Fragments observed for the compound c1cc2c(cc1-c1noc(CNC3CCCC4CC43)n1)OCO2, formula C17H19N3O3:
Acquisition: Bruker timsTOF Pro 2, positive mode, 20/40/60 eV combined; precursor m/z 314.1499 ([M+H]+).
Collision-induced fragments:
- +++ [>30%]: 95.0866
- ++ [5-30%]: 93.0709 / 163.0510 / 220.0727
- + [<5%]: 67.0558 / 91.0555 / 124.1127 / 191.0458 / 314.1502
CCS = 244.4
